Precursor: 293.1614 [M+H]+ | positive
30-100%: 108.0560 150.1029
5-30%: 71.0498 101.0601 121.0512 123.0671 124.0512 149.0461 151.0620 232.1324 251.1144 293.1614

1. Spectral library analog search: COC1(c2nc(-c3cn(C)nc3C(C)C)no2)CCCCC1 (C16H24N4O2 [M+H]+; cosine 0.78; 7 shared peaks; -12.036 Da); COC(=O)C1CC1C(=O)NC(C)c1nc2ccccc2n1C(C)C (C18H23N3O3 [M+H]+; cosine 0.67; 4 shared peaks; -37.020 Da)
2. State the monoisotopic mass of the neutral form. 292.1535
3. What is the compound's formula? C14H20N4O3
4. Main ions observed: 251.1144 C11H15N4O3+; 149.0461 C6H5N4O+; 101.0601 C5H9O2+
5. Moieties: methoxy; pyrazole
6. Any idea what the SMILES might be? COC1(c2nc(-c3cn(C)nc3C(C)C)no2)CCOC1
7. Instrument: Bruker timsTOF Pro 2
8. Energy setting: 40 eV
9. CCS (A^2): 176.8
